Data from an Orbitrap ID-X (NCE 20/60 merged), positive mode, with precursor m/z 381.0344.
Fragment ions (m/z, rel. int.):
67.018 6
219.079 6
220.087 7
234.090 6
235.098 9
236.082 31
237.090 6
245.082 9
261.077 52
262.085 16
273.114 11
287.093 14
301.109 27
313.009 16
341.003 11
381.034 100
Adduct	[M+H]+
Neutral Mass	380.0273
Precursor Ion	C18H14BrN4O+
Fragments	301.109 C18H13N4O+, 262.085 C15H10N4O+, 261.077 C15H9N4O+
Neutral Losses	BrH (hydrogen bromide) to 301.109
Formula	C18H13BrN4O
Rdbe	14
Class	Organoheterocyclic compounds > Diazanaphthalenes > Benzodiazines
Groups	amide, aniline nitrogen, benzene ring, pyrimidine, aryl bromide, alkyne
Smiles	CC#CC(=O)Nc1ccc2ncnc(Nc3cccc(Br)c3)c2c1
